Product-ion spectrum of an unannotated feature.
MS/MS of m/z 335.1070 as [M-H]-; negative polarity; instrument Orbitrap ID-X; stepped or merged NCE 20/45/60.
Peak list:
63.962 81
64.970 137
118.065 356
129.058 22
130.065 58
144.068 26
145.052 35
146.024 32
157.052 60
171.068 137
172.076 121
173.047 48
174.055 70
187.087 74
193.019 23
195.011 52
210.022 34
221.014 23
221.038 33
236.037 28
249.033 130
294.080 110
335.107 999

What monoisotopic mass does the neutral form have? 336.1144
Formula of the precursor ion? C16H19N2O4S-
Formula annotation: C16H20N2O4S
Which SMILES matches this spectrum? Cc1noc(C)c1-c1ccc(S(=O)(=O)NCC2CCCO2)cc1
Best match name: 4-(3,5-DIMETHYL-1,2-OXAZOL-4-YL)-N-[(OXOLAN-2-YL)METHYL]BENZENE-1-SULFONAMIDE
